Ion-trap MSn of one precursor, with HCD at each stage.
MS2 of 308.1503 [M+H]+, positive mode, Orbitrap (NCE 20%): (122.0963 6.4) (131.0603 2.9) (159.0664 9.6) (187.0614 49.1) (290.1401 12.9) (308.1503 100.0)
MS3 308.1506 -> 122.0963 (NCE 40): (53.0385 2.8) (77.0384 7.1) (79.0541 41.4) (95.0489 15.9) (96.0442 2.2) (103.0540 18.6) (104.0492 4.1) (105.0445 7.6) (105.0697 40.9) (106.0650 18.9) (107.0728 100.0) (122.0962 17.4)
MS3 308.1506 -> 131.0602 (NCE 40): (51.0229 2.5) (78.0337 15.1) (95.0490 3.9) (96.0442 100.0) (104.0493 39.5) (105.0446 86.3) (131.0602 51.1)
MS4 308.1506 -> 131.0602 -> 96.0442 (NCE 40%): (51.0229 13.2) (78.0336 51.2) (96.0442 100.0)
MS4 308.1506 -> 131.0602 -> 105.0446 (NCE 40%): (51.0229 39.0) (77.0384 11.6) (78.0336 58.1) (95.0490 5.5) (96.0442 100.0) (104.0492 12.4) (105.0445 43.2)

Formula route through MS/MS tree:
C17H18N5O+ -(C9H6N4O)-> C8H12N+
Molecular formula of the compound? C17H17N5O. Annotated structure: c1cccc(-c2n[nH]c(CC(=O)Nc3cc(C)cc(C)c3)n2)n1. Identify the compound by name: N~1~-(3,5-DIMETHYLPHENYL)-2-[3-(2-PYRIDYL)-1H-1,2,4-TRIAZOL-5-YL]ACETAMIDE.
